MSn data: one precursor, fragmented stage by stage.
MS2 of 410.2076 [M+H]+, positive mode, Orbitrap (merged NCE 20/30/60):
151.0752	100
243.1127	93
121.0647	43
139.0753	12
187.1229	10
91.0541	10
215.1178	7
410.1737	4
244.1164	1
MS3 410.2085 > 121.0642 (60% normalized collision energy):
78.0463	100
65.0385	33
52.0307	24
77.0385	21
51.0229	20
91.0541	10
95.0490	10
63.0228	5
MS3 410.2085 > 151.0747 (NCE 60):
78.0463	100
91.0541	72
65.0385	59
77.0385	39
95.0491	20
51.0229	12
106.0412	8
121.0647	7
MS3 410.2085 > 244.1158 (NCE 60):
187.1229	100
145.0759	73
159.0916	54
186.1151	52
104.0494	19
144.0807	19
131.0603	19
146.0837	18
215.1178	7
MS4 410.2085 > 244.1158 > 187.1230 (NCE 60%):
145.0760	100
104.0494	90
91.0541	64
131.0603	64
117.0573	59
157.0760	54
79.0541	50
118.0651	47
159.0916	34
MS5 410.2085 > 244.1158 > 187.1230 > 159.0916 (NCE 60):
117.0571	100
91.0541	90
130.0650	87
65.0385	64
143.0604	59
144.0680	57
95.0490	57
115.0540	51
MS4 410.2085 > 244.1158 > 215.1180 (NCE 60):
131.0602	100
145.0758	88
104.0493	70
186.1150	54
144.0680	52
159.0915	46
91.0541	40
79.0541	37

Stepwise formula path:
C23H28N3O4+ -(C15H19N3O3)-> C8H9O+
C23H28N3O4+ -(C14H17N3O2)-> C9H11O2+
Based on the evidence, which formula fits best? C23H27N3O4
Report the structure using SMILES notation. COc1ccc(CNC(=O)c2ccc3c(c2)N(C)C(=O)C2CCCCN32)c(OC)c1
Name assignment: N-[(2,4-DIMETHOXYPHENYL)METHYL]-5-METHYL-6-OXO-5H,6H,6AH,7H,8H,9H,10H-PYRIDO[1,2-A]QUINOXALINE-3-CARBOXAMIDE
